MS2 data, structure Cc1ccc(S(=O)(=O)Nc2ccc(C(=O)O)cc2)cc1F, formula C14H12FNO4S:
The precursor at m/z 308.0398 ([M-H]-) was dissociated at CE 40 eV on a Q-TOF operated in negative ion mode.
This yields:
{"mz": [91.043,92.051,135.033,136.040,198.073,200.088,264.050,308.042], "y": [43,100,22,16,34,68,96,16], "assignment": ["C6H5N-","C6H6N-","C7H5NO2-","C7H6NO2-","","","C13H11FNO2S-","C14H11FNO4S-"]}
